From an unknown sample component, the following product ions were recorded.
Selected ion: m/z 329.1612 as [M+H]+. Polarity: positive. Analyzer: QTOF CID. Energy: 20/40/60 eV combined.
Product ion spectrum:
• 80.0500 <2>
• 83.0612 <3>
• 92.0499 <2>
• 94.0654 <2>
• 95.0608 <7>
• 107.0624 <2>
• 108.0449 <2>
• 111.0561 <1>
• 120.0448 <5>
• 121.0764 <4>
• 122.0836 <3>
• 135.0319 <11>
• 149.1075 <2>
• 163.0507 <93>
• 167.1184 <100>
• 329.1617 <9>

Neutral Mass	328.1535
Precursor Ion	C17H21N4O3+
Fragments	167.1184 C9H15N2O+; 163.0507 C8H7N2O2+; 121.0764 C7H9N2+; 120.0448 C7H6NO+; 95.0608 C5H7N2+; 83.0612 C4H7N2+
Formula	C17H20N4O3
Rdbe	10
Groups	aniline nitrogen; benzene ring; pyrazole
Smiles	Cn1nccc1C1OCCCC1CNc1ccc2oc(=O)[nH]c2c1
